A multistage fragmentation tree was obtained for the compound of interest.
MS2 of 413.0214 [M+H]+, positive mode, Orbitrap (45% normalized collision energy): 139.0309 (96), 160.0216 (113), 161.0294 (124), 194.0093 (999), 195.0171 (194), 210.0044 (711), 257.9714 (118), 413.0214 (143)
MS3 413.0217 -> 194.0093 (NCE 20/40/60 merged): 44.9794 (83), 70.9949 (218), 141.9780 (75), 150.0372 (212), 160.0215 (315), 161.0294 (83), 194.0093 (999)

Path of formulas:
C17H18ClN2O2S3+ -(C8H10ClNO2S)-> C9H8NS2+
Formula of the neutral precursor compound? C17H17ClN2O2S3. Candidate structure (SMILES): Cc1csc(-c2cc(S(=O)(=O)NCCc3ccc(Cl)cc3)c(C)s2)n1.
